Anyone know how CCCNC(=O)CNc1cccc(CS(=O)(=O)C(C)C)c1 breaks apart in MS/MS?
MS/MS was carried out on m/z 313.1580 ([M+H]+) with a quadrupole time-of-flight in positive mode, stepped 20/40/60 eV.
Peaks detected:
Abundant (>30%) | 119.0734 [C8H9N+]; 120.0809 [C8H10N+]; 205.1339 [C12H17N2O+]
Less abundant (5-30%) | 89.0392 [C7H5+]; 90.0469 [C7H6+]; 91.0543 [C7H7+]; 118.0658 [C8H8N+]; 226.0903 [C11H16NO2S+]; 313.1590 [C15H25N2O3S+]
